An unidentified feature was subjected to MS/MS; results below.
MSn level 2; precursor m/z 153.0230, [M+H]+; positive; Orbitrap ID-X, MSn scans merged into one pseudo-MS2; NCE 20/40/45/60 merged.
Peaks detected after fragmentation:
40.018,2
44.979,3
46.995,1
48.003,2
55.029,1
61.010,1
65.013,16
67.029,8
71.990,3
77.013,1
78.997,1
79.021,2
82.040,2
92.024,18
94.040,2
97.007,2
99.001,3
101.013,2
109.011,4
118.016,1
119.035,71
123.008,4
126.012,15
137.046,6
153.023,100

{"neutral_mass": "152.0157", "precursor_ion": "C5H5N4S+", "formula": "C5H4N4S", "smiles": "Sc1ncnc2nc[nH]c12", "name": "mercaptopurine"}
